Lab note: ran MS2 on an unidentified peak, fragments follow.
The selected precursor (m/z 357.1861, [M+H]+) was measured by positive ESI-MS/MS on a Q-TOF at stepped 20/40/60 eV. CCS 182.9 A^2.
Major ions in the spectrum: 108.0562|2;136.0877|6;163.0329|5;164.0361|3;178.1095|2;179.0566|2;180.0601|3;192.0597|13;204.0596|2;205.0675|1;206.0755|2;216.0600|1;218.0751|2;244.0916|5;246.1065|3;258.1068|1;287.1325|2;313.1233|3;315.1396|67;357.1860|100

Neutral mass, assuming [M+H]+: 357.1861 - 1.0073 = 356.1788 Da.
Accurate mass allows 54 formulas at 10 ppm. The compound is C18H24N6S (+1.4 ppm, 10 rings plus double bonds).
Peak-by-peak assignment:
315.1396 C15H19N6S+, loss of propene (C3H6)
244.0916 C13H14N3S+, loss of C5H11N3
192.0597 C9H10N3S+, loss of C9H15N3
163.0329 C8H7N2S+, loss of C10H18N4
136.0877 C7H10N3+, loss of C11H15N3S
Cleavage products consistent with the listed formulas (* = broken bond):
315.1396 *n1cnnc1C1CCN(c2ncnc3sc(CC)cc23)CC1
244.0916 *C1CCN(c2ncnc3sc(CC)cc23)CC1
163.0329 *c1ncnc2sc(CC)cc12
Our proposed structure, C1(c2nncn2C(C)C)CCN(c2ncnc3sc(CC)cc23)CC1, matches the formula C18H24N6S.
